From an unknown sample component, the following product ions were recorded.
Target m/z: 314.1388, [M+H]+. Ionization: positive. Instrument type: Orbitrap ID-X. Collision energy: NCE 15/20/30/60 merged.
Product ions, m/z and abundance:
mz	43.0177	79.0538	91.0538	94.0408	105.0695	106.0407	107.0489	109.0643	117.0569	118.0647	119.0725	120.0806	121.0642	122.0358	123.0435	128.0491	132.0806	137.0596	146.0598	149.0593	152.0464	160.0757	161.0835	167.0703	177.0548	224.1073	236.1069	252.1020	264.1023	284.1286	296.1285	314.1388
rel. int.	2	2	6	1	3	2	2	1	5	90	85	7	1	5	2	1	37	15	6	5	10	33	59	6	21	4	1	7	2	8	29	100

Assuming [M+H]+, subtracting the adduct gives 314.1388 - 1.0073 = 313.1315 Da for the neutral.
Within 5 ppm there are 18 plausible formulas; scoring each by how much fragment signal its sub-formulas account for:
C18H19NO4 +0.4 ppm, 100%
C11H19N7O2S -1.8 ppm, 97%
C15H20FNO5 -3.3 ppm, 99%
The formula C18H19NO4 best accounts for the observed fragments, at +0.4 ppm and RDBE 10.
Annotated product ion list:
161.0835 C10H11NO+, loss of C8H9O3
160.0757 C10H10NO+, loss of C8H10O3
132.0806 C9H10N+, loss of C9H10O4
119.0725 C8H9N+, loss of C10H11O4
118.0647 C8H8N+, loss of C10H12O4
Our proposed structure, COc1cc(CO)ccc1OCC(=O)N1CCc2ccccc21, matches the formula C18H19NO4.
